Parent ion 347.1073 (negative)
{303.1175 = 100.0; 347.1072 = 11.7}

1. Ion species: [M-H]-
2. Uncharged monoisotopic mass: 348.1144
3. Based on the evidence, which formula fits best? C17H20N2O4S
4. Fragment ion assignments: 303.1175 C16H19N2O2S-
5. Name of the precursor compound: 2-{[2-(2,4-dimethoxyphenyl)pyrrolidin-1-yl]methyl}-1,3-thiazole-4-carboxylic acid
6. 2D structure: COc1ccc(C2CCCN2Cc2nc(C(=O)O)cs2)c(OC)c1
7. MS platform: Bruker timsTOF Pro 2
8. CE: 20 eV
9. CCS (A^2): 177.8
